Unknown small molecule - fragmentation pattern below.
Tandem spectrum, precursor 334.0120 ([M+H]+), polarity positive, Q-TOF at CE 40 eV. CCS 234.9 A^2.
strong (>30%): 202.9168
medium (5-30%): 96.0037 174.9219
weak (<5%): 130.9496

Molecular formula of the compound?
C12H16BrNO3S
Annotated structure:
CCC(C)C(NC(=O)c1cc(C)sc1Br)C(=O)O
